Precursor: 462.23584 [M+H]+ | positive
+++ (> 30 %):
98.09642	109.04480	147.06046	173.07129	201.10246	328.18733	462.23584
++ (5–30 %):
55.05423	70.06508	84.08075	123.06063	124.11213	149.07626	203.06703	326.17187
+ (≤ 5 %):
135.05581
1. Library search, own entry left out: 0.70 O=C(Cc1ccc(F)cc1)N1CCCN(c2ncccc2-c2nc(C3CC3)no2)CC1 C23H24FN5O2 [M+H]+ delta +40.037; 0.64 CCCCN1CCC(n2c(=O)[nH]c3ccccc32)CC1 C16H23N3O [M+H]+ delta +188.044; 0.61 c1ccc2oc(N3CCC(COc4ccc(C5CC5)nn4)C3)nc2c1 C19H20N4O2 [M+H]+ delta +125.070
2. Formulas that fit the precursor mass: C30H33ClFN (0.0 ppm), C24H41Cl2NOS (-0.1 ppm), C28H29F2N3O (+1.5 ppm), C18H36FNO11 (+2.9 ppm), C22H31F4N3O3 (-3.4 ppm); 74 CHNOPSFCl formulas within 5 ppm
3. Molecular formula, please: C28H29F2N3O
4. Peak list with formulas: 173.07129 C10H9N2O+, 147.06046 C10H8F+, 109.04480 C7H6F+
5. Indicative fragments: 109.04480 = fluorobenzyl, 84.08075 = tetrahydropyridinium (piperidine type)
6. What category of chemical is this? Diphenylmethanes
7. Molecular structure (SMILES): O=c1[nH]c2ccccc2n1C1CCN(CCCC(c2ccc(F)cc2)c2ccc(F)cc2)CC1
8. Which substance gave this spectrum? pimozide
9. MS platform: Orbitrap ID-X
10. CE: merged NCE 20/45/60
